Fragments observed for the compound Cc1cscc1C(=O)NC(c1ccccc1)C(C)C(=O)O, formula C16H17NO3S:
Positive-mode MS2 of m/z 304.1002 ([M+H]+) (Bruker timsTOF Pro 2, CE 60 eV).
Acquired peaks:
dominant (> 30 %): 125.0064	97.0115
intermediate (5–30 %): 79.0553	91.0554	115.0553	99.0274	77.0398	117.0707
minor (≤ 5 %): 106.0662	107.0497
